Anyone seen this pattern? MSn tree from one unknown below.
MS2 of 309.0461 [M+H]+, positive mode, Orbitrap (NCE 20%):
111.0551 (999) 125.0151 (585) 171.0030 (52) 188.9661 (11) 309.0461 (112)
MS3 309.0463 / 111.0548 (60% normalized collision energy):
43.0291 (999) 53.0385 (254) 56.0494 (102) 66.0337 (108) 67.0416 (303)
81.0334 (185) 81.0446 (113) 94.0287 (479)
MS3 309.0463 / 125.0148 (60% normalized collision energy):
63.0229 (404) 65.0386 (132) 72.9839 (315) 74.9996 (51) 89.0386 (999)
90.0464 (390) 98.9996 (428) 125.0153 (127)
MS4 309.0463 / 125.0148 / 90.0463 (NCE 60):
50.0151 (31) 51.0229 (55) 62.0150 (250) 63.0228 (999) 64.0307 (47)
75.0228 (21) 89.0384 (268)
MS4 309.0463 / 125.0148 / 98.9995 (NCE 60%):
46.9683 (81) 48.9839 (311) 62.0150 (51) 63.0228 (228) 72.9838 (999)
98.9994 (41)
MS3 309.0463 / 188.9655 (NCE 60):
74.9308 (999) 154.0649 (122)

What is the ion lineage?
C14H14ClN2O2S+, minus C9H7ClOS gives C5H7N2O+
C14H14ClN2O2S+, minus C7H8N2O2S gives C7H6Cl+, minus Cl gives C7H6+
C14H14ClN2O2S+, minus C7H8N2O2S gives C7H6Cl+, minus C2H2 gives C5H4Cl+
Q: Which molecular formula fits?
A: C14H13ClN2O2S
Q: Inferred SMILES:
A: O=C(CSCc1ccccc1Cl)NN=Cc1ccco1
